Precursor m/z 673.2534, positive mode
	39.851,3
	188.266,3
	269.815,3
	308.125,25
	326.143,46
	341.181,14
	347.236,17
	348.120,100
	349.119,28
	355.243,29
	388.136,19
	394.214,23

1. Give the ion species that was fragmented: [2M+Na]+
2. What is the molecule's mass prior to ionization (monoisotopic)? 325.1314
3. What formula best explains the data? C19H19NO4
4. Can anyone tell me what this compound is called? 2-methoxy-4-(1,2,3,4-tetrahydronaphthalene-1-amido)benzoic acid
5. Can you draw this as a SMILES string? COc1cc(NC(=O)C2CCCc3ccccc32)ccc1C(=O)O
6. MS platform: Bruker timsTOF Pro 2
7. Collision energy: 20/40/60 eV combined
8. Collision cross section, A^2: 278.0
